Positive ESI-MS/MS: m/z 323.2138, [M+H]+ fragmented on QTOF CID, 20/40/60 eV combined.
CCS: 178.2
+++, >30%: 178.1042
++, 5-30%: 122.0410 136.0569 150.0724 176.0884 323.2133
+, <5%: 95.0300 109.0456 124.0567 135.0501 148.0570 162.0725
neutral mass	322.2057
precursor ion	C18H28FN2O2+
fragments	178.1042 C11H13FN+, 176.0884 C11H11FN+, 150.0724 C9H9FN+, 148.0570 C9H7FN+, 136.0569 C8H7FN+, 122.0410 C7H5FN+, 95.0300 C6H4F+
formula	C18H27FN2O2
rdbe	6
groups	alcohol, secondary amine, aniline nitrogen, benzene ring, piperidine, aryl fluoride
smiles	c1(N2CCCC(NCC(O)CC3(O)CCC3)C2)cccc(F)c1
name	1-(3-{[1-(3-fluorophenyl)piperidin-3-yl]amino}-2-hydroxypropyl)cyclobutan-1-ol
